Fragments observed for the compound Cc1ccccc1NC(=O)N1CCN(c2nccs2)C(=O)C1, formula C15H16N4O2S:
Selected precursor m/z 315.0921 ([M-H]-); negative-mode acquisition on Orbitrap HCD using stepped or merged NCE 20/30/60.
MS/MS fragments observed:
41.9980	24	CNO-
99.0016	74	C3H3N2S-
159.0920	39	C10H11N2-
182.0383	100	C7H8N3OS-
189.0659	69	C10H9N2O2-
189.1024	34	C11H13N2O-
215.0814	27	C12H11N2O2-
315.0911	80	C15H15N4O2S-
